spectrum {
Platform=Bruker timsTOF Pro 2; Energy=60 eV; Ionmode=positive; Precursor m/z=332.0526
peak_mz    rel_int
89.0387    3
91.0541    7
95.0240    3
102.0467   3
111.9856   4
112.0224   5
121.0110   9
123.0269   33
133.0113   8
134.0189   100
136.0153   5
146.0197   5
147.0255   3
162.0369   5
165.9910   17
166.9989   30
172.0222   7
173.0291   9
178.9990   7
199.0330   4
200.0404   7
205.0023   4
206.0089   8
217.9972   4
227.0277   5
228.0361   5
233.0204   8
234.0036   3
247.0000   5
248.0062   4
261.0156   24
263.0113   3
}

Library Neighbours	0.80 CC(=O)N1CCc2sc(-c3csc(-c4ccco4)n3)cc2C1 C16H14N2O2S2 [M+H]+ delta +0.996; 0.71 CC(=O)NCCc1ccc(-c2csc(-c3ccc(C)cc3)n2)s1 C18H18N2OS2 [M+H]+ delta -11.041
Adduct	[M+H]+
Formula	C15H13N3O2S2
Smiles	n1c(-c2cc3c(s2)CCN(C(C)=O)C3)csc1-c1cocn1
